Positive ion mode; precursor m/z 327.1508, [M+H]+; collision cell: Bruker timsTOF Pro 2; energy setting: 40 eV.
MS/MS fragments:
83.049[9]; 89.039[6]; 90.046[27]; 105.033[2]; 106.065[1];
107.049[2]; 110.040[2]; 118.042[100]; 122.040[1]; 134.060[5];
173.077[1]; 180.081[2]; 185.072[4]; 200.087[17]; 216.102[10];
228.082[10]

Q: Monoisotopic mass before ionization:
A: 326.1431
Q: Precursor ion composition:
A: C19H20FN2O2+
Q: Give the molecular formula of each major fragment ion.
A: 228.082 C14H11FNO+, 216.102 C13H14NO2+, 200.087 C13H11FN+, 118.042 C8H6O+, 90.046 C7H6+
Q: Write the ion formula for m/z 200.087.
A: C13H11FN+
Q: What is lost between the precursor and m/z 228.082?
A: C5H9NO
Q: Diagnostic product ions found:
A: 105.033 = benzoyl
Q: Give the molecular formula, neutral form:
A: C19H19FN2O2
Q: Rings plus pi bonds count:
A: 11
Q: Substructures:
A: amide; benzene ring; aryl fluoride
Q: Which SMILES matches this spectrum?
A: CC1CC1C(=O)NCc1ccc(C(=O)Nc2ccc(F)cc2)cc1
Q: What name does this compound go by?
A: N-(4-fluorophenyl)-4-{[(2-methylcyclopropyl)formamido]methyl}benzamide
